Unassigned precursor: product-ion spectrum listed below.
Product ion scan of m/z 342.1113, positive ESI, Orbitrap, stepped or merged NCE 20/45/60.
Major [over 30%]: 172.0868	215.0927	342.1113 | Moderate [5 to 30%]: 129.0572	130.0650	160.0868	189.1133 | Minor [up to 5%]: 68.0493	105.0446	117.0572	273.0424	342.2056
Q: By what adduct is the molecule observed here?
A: [M+H]+
Q: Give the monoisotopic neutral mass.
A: 341.1043
Q: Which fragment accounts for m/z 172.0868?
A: C10H10N3+
Q: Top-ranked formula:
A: C17H16ClN5O
Q: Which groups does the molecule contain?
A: urea; benzene ring; pyridine; pyrazole; aryl chloride
Q: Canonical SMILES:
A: Cn1nc(-c2ccccn2)cc1CNC(=O)Nc1ccccc1Cl
